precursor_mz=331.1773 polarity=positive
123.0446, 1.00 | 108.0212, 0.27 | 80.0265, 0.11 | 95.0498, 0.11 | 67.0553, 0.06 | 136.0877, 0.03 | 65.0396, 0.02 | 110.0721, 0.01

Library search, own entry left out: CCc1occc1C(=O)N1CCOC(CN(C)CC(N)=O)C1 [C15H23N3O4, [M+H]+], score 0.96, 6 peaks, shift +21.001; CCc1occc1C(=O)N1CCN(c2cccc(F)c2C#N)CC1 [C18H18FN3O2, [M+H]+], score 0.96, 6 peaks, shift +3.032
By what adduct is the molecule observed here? [M+H]+
Write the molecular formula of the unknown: C17H22N4O3
Give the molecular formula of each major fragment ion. 123.0446 C7H7O2+; 95.0498 C6H7O+; 67.0553 C5H7+
Neutral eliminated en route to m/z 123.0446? C10H16N4O
Putative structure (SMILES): C1CC1c1n[nH]c(C2CC(OC)CN2C(=O)c2ccoc2CC)n1
What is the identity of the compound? 3-cyclopropyl-5-[(2S,4R)-1-(2-ethylfuran-3-carbonyl)-4-methoxypyrrolidin-2-yl]-1H-1,2,4-triazole
MS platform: Bruker timsTOF Pro 2
Which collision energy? 60 eV
Collision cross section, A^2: 179.6
